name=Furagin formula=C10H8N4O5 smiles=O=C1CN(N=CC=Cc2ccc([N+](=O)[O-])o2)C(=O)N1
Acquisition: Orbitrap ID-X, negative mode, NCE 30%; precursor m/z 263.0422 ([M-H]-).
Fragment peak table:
mz,intensity
41.9981,100
45.9930,12
99.0194,5
